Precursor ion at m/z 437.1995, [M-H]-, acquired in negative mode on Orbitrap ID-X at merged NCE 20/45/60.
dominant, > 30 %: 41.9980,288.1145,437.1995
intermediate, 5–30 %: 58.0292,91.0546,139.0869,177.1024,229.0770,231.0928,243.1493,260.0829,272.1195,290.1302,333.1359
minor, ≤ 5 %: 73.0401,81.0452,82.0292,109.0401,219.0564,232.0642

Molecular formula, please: C24H27FN4O3. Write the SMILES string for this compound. c1cc(F)ccc1CN1C(=O)NC2(CCN(CC(=O)NCCc3ccccc3)CC2)C1=O.
